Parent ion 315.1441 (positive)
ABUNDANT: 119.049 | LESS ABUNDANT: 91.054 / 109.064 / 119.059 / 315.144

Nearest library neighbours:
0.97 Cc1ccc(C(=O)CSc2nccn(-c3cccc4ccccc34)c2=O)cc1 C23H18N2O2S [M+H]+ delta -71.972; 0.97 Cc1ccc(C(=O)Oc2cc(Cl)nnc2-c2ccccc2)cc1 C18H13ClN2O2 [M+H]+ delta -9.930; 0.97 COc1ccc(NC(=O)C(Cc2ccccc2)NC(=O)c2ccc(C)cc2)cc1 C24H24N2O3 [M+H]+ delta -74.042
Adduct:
[M+H]+
Elemental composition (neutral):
C16H18N4O3
Annotate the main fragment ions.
119.049 C8H7O+, 91.054 C7H7+
Structure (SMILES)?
COCCNC(=O)c1nccnc1NC(=O)c1ccc(C)cc1
Q: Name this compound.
N-(2-METHOXYETHYL)-3-(4-METHYLBENZAMIDO)PYRAZINE-2-CARBOXAMIDE
Which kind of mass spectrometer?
Orbitrap ID-X
Collision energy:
stepped or merged NCE 15/20/60
